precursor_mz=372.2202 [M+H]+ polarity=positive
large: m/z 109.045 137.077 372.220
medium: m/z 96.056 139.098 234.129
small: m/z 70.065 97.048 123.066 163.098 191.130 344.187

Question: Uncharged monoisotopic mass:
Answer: 371.2121
Question: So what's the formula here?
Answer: C20H26FN5O
Question: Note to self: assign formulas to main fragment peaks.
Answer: 234.129 C14H17FNO+, 137.077 C9H10F+, 109.045 C7H6F+
Question: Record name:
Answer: 1-(3-{[(4-aminopyrimidin-2-yl)methyl](methyl)amino}pyrrolidin-1-yl)-2-(3-fluorophenyl)-2-methylpropan-1-one
Question: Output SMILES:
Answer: CN(Cc1nccc(N)n1)C1CCN(C(=O)C(C)(C)c2cccc(F)c2)C1
Question: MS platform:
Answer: Bruker timsTOF Pro 2
Question: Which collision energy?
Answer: stepped 20/40/60 eV
Question: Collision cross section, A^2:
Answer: 182.7
